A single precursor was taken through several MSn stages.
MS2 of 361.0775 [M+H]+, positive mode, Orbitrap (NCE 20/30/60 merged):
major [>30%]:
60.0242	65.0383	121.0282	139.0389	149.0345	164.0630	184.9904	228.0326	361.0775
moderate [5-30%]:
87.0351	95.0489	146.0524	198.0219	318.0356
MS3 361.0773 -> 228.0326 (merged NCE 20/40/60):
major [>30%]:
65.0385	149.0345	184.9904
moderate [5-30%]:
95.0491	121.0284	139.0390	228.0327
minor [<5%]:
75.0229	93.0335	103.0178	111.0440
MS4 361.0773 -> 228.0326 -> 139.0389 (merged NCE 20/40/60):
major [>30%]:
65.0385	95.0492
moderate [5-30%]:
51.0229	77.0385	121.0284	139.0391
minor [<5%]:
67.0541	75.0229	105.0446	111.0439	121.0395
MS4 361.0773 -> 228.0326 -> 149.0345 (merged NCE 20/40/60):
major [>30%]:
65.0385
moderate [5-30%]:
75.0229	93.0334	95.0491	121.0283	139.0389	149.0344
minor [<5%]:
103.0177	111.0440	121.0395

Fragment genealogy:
C13H15F2N4O4S+ -(C4H5F2N3)-> C9H10NO4S+
FORMULA	C13H14F2N4O4S
SMILES	c1cc(S(=O)(=O)N(C)Cc2ncnn2CC(F)F)ccc1C(=O)O
